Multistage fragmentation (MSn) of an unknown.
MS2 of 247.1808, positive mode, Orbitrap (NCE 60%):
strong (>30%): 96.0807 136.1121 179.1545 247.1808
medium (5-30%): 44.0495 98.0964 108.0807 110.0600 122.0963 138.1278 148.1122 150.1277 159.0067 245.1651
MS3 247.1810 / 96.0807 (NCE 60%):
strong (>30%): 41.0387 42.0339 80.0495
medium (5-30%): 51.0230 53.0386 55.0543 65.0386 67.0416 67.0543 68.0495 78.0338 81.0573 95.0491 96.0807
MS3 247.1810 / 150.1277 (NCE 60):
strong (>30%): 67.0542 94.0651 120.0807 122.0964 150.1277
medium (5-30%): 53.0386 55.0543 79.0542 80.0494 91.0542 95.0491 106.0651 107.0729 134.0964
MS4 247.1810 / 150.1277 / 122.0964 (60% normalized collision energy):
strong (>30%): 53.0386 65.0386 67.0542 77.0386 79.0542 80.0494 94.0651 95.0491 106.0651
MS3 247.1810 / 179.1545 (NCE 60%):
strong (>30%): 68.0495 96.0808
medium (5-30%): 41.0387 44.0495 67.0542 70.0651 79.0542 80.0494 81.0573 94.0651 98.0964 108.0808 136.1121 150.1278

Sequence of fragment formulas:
C15H23N2O+, minus C9H13NO gives C6H10N+
C15H23N2O+, minus C5H7NO gives C10H16N+, minus C2H4 gives C8H12N+
C15H23N2O+, minus C4H4O gives C11H19N2+
Ion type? [M+H]+. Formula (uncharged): C15H22N2O. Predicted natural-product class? Alkaloids; Lysine alkaloids; Quinolizidine alkaloids. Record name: Sophocarpine. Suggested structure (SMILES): C12C3CCCN1CCCC2C1CC=CC(=O)N1C3. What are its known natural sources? Sophora flavescens, Sophora alopecuroides and 9 more.
